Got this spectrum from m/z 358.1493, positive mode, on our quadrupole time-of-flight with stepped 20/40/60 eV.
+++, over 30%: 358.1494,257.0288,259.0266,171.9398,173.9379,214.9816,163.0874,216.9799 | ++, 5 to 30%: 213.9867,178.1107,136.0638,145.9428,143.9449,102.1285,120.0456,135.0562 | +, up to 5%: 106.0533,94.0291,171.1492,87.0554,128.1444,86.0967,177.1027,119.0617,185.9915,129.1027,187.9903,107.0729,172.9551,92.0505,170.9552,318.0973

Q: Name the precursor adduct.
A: [M+H]+
Q: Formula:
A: C16H28BrN3O
Q: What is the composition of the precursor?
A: C16H29BrN3O+
Q: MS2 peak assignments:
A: 257.0288 C10H14BrN2O+, 214.9816 C7H8BrN2O+, 213.9867 C8H9BrNO+, 178.1107 C10H14N2O+, 171.9398 C5H3BrNO+, 163.0874 C9H11N2O+, 143.9449 C4H3BrN+, 102.1285 C6H16N+
Q: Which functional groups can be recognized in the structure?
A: amide, tertiary amine, aryl bromide
Q: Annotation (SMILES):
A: N(CCN(C(C)C)C(C)C)C(=O)c1cc(Br)cn1C(C)C
Q: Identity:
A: N-{2-[bis(propan-2-yl)amino]ethyl}-4-bromo-1-(propan-2-yl)-1H-pyrrole-2-carboxamide
